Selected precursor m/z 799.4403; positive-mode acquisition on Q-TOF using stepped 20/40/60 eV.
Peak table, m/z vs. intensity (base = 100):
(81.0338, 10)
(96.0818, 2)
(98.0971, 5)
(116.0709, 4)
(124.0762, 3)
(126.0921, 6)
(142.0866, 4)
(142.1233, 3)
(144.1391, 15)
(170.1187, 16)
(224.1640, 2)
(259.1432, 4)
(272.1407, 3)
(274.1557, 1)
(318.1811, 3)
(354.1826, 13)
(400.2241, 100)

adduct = [2M+H]+
formula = C22H29N3O4
groups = amide; urea; benzene ring; piperidine; furan
name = 3-(ethoxymethyl)-N-[(3-{[(furan-2-yl)methyl]carbamoyl}phenyl)methyl]piperidine-1-carboxamide
smiles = CCOCC1CCCN(C(=O)NCc2cccc(C(=O)NCc3ccco3)c2)C1
